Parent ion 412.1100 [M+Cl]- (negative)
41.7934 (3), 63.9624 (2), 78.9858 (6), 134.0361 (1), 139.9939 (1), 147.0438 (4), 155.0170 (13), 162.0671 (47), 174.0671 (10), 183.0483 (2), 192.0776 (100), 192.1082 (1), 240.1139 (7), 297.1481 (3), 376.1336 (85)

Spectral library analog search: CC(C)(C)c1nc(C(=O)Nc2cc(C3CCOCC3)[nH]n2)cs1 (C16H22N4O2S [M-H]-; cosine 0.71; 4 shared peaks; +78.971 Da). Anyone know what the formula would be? C18H23N3O4S. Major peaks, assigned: 376.1336 C18H22N3O4S-, 240.1139 C14H14N3O-, 192.0776 C9H10N3O2-, 174.0671 C9H8N3O-, 162.0671 C8H8N3O-, 155.0170 C7H7O2S-, 147.0438 C7H5N3O-, 78.9858 CH3O2S-. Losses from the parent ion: ClH (hydrogen chloride) to 376.1336. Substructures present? amide, sulfone, benzene ring, pyrazole. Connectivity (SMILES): CCc1ccc(S(C)(=O)=O)cc1C(=O)Nc1cc(C2CCOCC2)[nH]n1. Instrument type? Orbitrap ID-X, MSn scans merged into one pseudo-MS2. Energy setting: merged NCE 15/20/40/60.
